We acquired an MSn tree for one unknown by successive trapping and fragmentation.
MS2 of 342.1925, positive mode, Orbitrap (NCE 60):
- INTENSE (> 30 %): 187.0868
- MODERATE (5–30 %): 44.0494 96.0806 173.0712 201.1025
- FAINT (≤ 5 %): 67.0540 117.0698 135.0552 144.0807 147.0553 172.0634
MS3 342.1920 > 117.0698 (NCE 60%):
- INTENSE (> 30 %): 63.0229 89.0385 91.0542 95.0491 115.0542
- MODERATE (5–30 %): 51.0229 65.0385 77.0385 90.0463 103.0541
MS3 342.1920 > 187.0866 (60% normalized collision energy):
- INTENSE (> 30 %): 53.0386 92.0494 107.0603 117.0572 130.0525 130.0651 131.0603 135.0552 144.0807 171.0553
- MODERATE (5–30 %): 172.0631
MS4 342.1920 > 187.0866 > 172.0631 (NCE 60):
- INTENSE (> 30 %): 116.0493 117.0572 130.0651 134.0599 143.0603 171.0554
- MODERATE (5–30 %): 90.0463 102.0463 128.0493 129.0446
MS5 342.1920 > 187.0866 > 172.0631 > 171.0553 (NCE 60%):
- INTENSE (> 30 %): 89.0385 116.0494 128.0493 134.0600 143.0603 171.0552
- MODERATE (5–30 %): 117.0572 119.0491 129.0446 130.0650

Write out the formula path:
C18H24N5O2+ -(C7H13N3O)-> C11H11N2O+ -(CH3)-> C10H8N2O+ -(H)-> C10H7N2O+
Precursor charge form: [M+H]+. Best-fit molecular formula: C18H23N5O2. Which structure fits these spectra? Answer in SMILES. CC(C)c1noc(CN2CCC(n3c(=O)[nH]c4ccccc43)CC2)n1.
